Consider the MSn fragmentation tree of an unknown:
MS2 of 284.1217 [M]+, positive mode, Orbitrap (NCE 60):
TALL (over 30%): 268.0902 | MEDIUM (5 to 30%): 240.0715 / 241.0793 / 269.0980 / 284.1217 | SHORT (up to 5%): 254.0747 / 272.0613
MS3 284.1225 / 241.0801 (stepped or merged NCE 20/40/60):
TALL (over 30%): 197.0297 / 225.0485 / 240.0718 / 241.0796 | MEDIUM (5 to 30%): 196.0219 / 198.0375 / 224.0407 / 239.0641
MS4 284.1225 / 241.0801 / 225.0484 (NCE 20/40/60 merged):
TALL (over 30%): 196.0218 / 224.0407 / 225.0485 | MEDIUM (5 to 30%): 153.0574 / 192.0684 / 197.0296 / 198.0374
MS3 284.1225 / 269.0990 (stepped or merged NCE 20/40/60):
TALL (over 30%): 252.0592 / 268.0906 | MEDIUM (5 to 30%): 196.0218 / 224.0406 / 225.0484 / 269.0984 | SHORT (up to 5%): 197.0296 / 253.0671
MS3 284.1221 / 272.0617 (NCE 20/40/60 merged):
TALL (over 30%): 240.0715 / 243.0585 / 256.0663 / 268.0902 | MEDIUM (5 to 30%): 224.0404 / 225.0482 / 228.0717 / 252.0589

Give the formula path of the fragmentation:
C16H18N3S+, minus C2H5N gives C14H13N2S+, minus CH4 gives C13H9N2S+
C16H18N3S+, minus CH3 gives C15H15N3S+
FORMULA: C16H18N3S+
CLASS: Benzothiazines
SMILES: CN(C)c1ccc2nc3ccc(=[N+](C)C)cc-3sc2c1
NAME: 3-N,3-N,7-N,7-N-tetramethylphenothiazin-5-ium-3,7-diamine
